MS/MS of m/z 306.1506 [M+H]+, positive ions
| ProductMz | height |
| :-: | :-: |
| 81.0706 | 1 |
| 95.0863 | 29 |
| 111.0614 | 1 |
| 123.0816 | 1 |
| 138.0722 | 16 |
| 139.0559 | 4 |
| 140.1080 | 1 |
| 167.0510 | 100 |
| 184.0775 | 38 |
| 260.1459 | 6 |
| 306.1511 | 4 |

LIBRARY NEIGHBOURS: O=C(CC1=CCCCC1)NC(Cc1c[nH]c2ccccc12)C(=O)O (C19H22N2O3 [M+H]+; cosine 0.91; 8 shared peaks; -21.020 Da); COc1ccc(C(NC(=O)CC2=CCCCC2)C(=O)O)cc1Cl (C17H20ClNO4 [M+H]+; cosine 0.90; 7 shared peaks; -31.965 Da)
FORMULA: C17H20FNO3
GROUPS: carboxylic acid; amide; benzene ring; aryl fluoride
SMILES: Cc1cc(C(NC(=O)CC2=CCCCC2)C(=O)O)ccc1F
INSTRUMENT: Bruker timsTOF Pro 2
COLLISION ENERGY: 20 eV
CCS: 248.8
